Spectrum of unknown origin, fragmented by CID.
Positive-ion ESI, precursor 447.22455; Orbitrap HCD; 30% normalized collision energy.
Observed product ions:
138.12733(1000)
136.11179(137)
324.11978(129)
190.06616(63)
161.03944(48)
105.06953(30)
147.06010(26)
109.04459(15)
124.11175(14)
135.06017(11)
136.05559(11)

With [M+H-H2O]+ as the ion type, we get M = 447.22455 + 17.0033 = 464.2278.
5 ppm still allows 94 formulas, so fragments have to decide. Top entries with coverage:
C20H32ClF3N6O 0.0 ppm, 100%
C19H32F3N6O2P +0.4 ppm, 100%
C28H30F2N2O2 +0.7 ppm, 100%
C18H28F4N8O2 +1.5 ppm, 100%
Coverage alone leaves C28H30F2N2O2 and C18H28F4N8O2 tied. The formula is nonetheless C28H30F2N2O2 (+0.7 ppm, RDBE 14).
Annotated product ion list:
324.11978 C20H16F2NO+, loss of C8H13N
190.06616 C11H9FNO+, loss of C17H20FN
161.03944 C10H6FO+, loss of C18H23FN2
138.12733 C9H16N+, loss of C19H13F2NO
136.11179 C9H14N+, loss of C19H15F2NO
Q: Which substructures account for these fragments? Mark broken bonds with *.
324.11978 *CN1CC(=Cc2ccc(F)cc2)C(=O)C(=Cc2ccc(F)cc2)C1
138.12733 *CC1=CC(C)(C)N(*)C1(C)C
136.11179 *CC1=CC(C)(C)N(*)C1(C)C
So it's CC1(C)C=C(CN2CC(=Cc3ccc(F)cc3)C(=O)C(=Cc3ccc(F)cc3)C2)C(C)(C)N1O, which fits C28H30F2N2O2.
